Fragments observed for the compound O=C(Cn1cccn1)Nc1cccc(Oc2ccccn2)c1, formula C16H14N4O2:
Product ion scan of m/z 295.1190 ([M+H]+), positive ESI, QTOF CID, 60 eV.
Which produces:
81.045 999
78.034 231
154.066 205
104.050 122
127.054 120
77.039 118
169.076 116
96.045 113
